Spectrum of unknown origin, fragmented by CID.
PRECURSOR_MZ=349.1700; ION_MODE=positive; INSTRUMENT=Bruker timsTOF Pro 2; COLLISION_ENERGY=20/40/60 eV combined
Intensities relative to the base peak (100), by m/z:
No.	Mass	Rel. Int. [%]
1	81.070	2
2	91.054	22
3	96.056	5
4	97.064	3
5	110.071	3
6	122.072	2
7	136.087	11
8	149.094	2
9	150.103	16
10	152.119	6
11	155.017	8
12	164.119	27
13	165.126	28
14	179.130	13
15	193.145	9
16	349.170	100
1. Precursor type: [M+H]+
2. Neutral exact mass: 348.1620
3. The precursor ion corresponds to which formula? C17H25N4O2S+
4. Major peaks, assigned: 164.119 C9H14N3+; 150.103 C8H12N3+; 91.054 C7H7+
5. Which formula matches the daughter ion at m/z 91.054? C7H7+
6. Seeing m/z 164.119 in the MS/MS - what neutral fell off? C8H11NO2S
7. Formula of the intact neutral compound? C17H24N4O2S
8. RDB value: 8
9. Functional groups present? sulfonamide; benzene ring
10. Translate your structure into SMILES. Cc1ccc(S(=O)(=O)N(C)Cc2nnc3n2CC(C)(C)CC3)cc1
